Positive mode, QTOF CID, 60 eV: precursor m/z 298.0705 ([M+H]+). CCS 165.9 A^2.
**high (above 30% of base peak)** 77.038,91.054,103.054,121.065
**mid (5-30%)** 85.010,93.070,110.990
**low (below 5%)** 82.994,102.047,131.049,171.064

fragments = 121.065 C8H9O+; 103.054 C8H7+; 77.038 C6H5+
formula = C14H13F2NO2S
rdbe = 8
groups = amide; benzene ring; thiophene
smiles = CC(NC(=O)c1ccsc1)c1ccc(OC(F)F)cc1
